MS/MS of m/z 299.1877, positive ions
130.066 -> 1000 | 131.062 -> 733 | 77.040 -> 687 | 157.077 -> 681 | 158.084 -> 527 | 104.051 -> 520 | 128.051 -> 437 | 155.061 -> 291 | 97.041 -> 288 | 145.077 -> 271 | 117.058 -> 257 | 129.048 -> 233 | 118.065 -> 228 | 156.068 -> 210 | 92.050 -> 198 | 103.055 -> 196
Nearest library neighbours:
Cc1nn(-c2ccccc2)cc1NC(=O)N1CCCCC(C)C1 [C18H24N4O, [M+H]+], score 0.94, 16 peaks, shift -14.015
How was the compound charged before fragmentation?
[M+H]+
Formulas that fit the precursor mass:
C15H27N2O2P (-2.0 ppm), C9H24ClFN8 (+2.6 ppm), C17H22N4O (+3.6 ppm), C9H26N6O3S (+5.7 ppm); 16 CHNOPSFCl formulas within 10 ppm
What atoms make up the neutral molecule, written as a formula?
C17H22N4O
List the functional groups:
urea; benzene ring; pyrrolidine; pyrazole
Give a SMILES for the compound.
Cc1nn(-c2ccccc2)cc1NC(=O)N1CCC(C)(C)C1
Instrument:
Bruker timsTOF Pro 2
Energy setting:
60 eV
Collision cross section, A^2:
182.1
